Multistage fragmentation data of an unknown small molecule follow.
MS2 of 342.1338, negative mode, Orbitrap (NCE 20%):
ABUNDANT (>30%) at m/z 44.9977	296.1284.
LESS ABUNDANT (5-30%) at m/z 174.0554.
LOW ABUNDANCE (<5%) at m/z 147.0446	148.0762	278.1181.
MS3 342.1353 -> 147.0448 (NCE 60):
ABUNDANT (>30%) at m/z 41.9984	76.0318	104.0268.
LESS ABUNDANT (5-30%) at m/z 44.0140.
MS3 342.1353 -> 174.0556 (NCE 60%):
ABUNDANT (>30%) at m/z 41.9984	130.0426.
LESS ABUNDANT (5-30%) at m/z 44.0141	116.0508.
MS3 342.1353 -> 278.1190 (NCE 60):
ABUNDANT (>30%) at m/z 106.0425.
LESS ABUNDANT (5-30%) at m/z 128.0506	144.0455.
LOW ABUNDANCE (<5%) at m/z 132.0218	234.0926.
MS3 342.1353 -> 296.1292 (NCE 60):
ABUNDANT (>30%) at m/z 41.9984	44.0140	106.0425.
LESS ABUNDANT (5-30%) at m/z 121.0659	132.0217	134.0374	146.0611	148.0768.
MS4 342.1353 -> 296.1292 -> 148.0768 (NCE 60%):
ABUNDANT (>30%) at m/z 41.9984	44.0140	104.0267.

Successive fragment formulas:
C19H20NO5- -(C10H13NO3)-> C9H7O2-
C19H20NO5- -(C9H12O3)-> C10H8NO2-
C19H20NO5- -(CH4O3)-> C18H16NO2-
C19H20NO5- -(CH2O2)-> C18H18NO3- -(C9H8O2)-> C9H10NO-
Determine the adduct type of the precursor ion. [M+HCOO]-. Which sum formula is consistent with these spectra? C18H19NO3. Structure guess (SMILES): C1c2ccccc2C(NC(=O)Cc2cccc(OC)c2)C1O.
